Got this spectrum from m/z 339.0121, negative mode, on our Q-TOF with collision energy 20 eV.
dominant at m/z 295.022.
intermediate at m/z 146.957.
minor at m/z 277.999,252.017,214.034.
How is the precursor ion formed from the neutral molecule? [M-H]-
What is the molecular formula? C13H12N2O5S2
Fragmentation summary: 295.022 C12H11N2O3S2-, 252.017 C11H10NO2S2-, 146.957 C4H3O2S2-
What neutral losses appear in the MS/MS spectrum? CO2 (carbon dioxide) to 295.022
Which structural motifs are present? carboxylic acid; amide; aniline nitrogen; sulfonamide; benzene ring; thiophene
2D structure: Cc1cccc(C(N)=O)c1NS(=O)(=O)c1csc(C(=O)O)c1
